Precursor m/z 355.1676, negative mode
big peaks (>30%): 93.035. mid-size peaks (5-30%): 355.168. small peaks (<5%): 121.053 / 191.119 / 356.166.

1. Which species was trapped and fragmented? [M-H]-
2. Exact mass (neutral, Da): 356.1736
3. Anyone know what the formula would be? C20H24N2O4
4. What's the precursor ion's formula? C20H23N2O4-
5. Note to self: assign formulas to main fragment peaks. 191.119 C11H15N2O-; 93.035 C6H5O-
6. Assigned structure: COc1cccc(N2CCN(CCOc3ccccc3C(=O)O)CC2)c1
7. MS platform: Bruker timsTOF Pro 2
8. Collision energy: 20/40/60 eV combined
9. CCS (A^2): 188.9
